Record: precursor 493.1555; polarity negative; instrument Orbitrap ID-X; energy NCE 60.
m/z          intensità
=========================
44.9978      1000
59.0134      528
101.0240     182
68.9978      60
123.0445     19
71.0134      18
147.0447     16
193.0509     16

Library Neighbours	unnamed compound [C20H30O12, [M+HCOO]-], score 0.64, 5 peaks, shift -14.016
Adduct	[M+HCOO]-
Formula	C19H28O12
Smiles	COC(=O)C1=COC(OC2OC(CO)C(O)C(O)C2O)C2C1C(O)CC2(C)OC(C)=O
Name	8-O-Acetyl shanzhiside methyl ester
Reported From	Barleria lupulina, Barleria prionitis, Phlomoides rotata, Phlomis spinidens and 6 more
